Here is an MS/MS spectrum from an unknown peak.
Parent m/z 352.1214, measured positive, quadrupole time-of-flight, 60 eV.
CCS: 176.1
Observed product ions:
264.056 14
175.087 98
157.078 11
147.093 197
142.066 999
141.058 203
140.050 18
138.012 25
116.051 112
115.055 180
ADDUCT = [M+H]+
FRAGMENTS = 142.066 C10H8N+, 141.058 C10H7N+, 116.051 C8H6N+
FORMULA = C20H18ClN3O
RDBE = 13
SMILES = O=C1NCCN(Cc2cccc3cccnc23)C1c1ccccc1Cl
